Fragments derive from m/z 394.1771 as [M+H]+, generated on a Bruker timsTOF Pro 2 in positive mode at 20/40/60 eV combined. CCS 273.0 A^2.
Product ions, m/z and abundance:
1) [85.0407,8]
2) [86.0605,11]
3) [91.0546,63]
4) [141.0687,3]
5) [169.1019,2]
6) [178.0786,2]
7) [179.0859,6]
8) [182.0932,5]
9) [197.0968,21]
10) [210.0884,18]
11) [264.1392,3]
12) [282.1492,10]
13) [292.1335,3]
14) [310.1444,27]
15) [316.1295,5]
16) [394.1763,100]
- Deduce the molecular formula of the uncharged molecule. C22H23N3O4
- Annotated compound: 2-(2-benzylphenoxy)-1-[(2R,4R)-4-hydroxy-2-(5-methyl-1,3,4-oxadiazol-2-yl)pyrrolidin-1-yl]ethan-1-one
- Tentative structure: Cc1nnc(C2CC(O)CN2C(=O)COc2ccccc2Cc2ccccc2)o1
